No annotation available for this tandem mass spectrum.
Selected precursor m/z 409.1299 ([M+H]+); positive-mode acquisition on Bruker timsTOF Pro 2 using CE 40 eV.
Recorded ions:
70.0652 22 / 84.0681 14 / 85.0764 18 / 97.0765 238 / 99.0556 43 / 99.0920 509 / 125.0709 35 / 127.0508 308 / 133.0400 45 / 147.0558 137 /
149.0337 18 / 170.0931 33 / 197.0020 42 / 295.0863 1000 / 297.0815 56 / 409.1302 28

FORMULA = C16H20N6O5S
SMILES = O=C(CN1CCN(S(=O)(=O)c2ccc3[nH]c(=O)[nH]c3c2)CC1)N1CCNC1=O
NAME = 5-({4-[2-oxo-2-(2-oxoimidazolidin-1-yl)ethyl]piperazin-1-yl}sulfonyl)-2,3-dihydro-1H-1,3-benzodiazol-2-one
